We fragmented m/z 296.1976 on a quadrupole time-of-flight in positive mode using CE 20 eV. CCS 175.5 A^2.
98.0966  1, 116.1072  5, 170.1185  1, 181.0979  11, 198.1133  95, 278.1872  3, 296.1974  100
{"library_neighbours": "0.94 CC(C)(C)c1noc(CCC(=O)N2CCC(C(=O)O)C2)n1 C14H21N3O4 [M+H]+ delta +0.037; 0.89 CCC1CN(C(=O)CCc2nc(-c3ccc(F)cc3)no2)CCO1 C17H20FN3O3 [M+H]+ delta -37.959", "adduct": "[M+H]+", "formula": "C15H25N3O3", "precursor_ion": "C15H26N3O3+", "rdbe": "5", "smiles": "CC1CN(C(=O)CCc2nc(C(C)(C)C)no2)CC(C)O1"}
